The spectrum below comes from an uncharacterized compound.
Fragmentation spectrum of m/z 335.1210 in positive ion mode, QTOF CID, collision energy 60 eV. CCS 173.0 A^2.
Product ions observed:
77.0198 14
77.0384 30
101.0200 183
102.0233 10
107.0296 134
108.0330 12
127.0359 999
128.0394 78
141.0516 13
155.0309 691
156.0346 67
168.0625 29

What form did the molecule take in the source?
[M+H]+
Q: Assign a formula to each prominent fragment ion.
155.0309 C8H5F2O+; 127.0359 C7H5F2+; 107.0296 C7H4F+
Any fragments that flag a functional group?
77.0384 = phenyl
MolecularFormula:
C17H16F2N2O3
Which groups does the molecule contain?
ester; amide; methoxy; benzene ring; pyridine; aryl fluoride
Annotation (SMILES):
COC(=O)CN(C(=O)c1cc(C)c(F)cc1F)c1cccc(C)n1
